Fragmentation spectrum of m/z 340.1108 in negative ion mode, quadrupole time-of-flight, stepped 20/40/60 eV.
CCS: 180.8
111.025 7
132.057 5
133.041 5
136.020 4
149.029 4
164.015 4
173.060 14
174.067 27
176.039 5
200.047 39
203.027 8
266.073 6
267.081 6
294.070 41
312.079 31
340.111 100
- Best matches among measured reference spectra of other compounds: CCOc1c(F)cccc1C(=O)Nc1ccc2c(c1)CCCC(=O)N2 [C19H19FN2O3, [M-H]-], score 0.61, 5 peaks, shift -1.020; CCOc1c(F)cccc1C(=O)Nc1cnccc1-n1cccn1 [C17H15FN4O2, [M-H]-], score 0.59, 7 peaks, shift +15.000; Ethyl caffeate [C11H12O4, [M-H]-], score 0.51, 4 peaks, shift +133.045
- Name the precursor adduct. [M-H]-
- what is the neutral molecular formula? C18H16FN3O3
- Any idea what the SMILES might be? CCOc1c(F)cccc1-c1nc(CC(=O)Nc2ccccc2)no1
